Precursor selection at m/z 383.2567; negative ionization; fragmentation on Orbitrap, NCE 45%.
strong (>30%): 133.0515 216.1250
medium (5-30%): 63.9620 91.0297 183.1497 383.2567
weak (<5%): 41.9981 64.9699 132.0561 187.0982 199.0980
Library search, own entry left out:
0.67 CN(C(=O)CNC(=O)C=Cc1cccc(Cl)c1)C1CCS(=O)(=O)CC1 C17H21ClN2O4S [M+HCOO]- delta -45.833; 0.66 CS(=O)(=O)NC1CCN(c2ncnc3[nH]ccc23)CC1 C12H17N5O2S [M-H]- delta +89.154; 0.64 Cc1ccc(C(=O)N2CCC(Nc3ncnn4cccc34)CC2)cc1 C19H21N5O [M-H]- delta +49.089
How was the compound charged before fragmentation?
[M-H]-
Neutral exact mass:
384.2638
Formula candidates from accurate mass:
C21H32N6O (+0.6 ppm), C21H40N2S2 (+1.8 ppm), C13H36N8O3S (+2.3 ppm); 14 CHNOPSFCl formulas within 5 ppm
Formula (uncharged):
C21H32N6O
Annotate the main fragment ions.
216.1250 C11H14N5-; 183.1497 C10H19N2O-; 133.0515 C6H5N4-; 41.9981 CNO-
Structure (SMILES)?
CC(C)CN1CCCC(C(=O)NCC(Nc2ncnn3cccc23)C2CC2)C1
